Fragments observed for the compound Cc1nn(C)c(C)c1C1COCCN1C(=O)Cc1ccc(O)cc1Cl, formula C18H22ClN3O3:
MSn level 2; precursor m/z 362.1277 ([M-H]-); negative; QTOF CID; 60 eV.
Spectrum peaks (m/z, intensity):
Major, > 30 %: 109.0773, 146.0252, 159.0329, 160.0396 | Moderate, 5–30 %: 105.0351, 118.0299, 131.0359, 132.0444, 144.0454, 160.0490, 173.0488
CCS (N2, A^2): 185.2
